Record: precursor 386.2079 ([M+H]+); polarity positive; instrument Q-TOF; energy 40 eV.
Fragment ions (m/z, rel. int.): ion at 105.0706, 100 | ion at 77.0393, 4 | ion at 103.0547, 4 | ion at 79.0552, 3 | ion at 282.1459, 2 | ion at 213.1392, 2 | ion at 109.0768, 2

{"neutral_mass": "385.2002", "formula": "C21H27N3O4", "fragments": "105.0706 C8H9+, 103.0547 C8H7+, 79.0552 C6H7+, 77.0393 C6H5+", "smiles": "OC(=O)C1CN(C(=O)CCc2c(C)nn(Cc3ccc(C)cc3)c2C)CCO1"}
